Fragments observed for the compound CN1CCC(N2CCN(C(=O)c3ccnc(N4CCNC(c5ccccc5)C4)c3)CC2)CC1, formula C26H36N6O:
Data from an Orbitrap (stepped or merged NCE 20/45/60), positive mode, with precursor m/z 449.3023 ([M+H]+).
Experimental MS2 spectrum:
55.0540 131
70.0649 187
98.0963 999
100.1119 25
161.0963 26
167.1181 20
225.1965 127
259.1808 23
330.2302 105
449.3023 617
